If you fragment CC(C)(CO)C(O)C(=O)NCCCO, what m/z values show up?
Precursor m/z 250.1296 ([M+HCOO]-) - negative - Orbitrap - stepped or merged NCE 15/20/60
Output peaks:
>30%: [204.123]
5-30%: [44.998, 71.050, 72.045, 74.061]
<5%: [44.014, 55.018, 102.056]
